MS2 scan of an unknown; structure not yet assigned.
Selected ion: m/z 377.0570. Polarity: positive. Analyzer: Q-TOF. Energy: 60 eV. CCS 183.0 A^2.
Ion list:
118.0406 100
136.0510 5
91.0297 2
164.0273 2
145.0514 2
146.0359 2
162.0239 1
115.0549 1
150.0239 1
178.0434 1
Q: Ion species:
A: [M+H]+
Q: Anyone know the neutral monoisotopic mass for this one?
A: 376.0494
Q: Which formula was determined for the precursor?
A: C17H15Cl2N4O2+
Q: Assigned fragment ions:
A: 118.0406 C6H4N3+
Q: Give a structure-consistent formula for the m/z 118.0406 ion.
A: C6H4N3+
Q: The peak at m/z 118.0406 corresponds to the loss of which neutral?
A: C11H11Cl2NO2
Q: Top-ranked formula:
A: C17H14Cl2N4O2
Q: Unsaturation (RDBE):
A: 12
Q: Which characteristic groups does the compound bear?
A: amide; benzene ring; pyridine; morpholine; imidazole; aryl chloride
Q: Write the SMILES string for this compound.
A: Clc1cc(C2CN(C(=O)c3ccc4nc[nH]c4n3)CCO2)ccc1Cl
Q: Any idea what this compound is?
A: 2-(3,4-dichlorophenyl)-4-{3H-imidazo[4,5-b]pyridine-5-carbonyl}morpholine
